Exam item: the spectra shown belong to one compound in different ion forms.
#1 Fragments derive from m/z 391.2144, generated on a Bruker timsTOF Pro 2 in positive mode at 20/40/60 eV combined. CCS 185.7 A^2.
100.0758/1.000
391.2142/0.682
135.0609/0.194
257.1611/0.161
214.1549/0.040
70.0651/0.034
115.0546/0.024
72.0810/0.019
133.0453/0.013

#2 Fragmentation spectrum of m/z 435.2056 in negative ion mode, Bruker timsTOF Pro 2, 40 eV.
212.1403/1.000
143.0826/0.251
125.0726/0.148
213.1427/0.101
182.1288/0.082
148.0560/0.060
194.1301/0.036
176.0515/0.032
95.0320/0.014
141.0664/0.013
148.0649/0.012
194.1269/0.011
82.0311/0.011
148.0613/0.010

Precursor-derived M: 390.2071 from 391.2144 as [M+H]+; 390.2074 from 435.2056 as [M+HCOO]-.
- Formula: C20H27FN4O3
- Interpreted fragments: from the [M+HCOO]- precursor, 212.1403 C10H18N3O2-; 194.1301 C10H16N3O-; 182.1288 C9H16N3O-; 148.0560 C9H7FN-; 143.0826 C6H11N2O2-
- Report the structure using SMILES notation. O=C(CN1CCOCC1)N1CCN(C(=O)NC2CCc3c(F)cccc32)CC1
